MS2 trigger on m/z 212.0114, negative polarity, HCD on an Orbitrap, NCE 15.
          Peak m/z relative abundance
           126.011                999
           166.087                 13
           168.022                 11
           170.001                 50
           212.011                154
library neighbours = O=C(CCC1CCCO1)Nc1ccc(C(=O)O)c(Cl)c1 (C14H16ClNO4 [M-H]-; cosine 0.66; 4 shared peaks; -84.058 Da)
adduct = [M-H]-
neutral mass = 213.0193
candidate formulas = C5H6F3N3OS (+1.5 ppm), C8H8NO4P (-2.0 ppm), C9H8ClNO3 (-2.8 ppm); 6 CHNOPSFCl formulas within 5 ppm
formula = C9H8ClNO3
groups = carboxylic acid, amide, benzene ring, aryl chloride
smiles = CC(=O)Nc1c(Cl)cccc1C(=O)O
name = 2-(acetylamino)-3-chlorobenzoic acid
